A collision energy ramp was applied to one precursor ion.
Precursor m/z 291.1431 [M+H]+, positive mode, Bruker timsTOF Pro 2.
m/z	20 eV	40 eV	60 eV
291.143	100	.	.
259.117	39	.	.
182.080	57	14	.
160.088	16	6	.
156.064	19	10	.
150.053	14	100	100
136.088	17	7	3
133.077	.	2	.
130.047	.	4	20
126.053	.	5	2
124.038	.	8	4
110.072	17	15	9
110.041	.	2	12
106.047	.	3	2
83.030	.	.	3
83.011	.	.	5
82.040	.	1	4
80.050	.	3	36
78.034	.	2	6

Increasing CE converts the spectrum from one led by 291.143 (C12H18F3N4O+) to one led by 150.053 (C6H7F3N+).
FRAGMENTS: 259.117 C11H14F3N4+; 182.080 C7H11F3NO+; 156.064 C5H9F3NO+; 150.053 C6H7F3N+; 80.050 C5H6N+
FORMULA: C12H17F3N4O
SMILES: COC1CC(c2nc(C3CC3)n[nH]2)N(CC(F)(F)F)C1
